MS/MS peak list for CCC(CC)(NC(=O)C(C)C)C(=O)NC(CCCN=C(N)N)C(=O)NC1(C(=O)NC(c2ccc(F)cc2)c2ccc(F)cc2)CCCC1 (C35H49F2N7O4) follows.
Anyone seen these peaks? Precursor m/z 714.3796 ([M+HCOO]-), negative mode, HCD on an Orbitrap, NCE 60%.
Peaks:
# tall
329.1456
# medium
86.0606	120.0249	443.2244
# short
95.0298	130.0978	137.0723	244.0574	312.1185
